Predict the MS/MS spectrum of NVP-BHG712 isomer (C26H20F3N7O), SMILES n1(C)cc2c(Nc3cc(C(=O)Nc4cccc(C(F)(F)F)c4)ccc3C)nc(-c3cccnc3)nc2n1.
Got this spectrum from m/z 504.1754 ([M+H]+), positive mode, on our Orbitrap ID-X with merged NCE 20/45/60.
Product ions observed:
s (above 30% of base peak): 315.1359, 343.1309, 504.1757, 183.0792
m (5-30%): 210.0775, 361.1414, 225.1011, 184.0870, 211.0980, 300.1126, 317.1515, 288.1249
w (below 5%): 212.0934, 299.1066, 185.0821, 298.1094
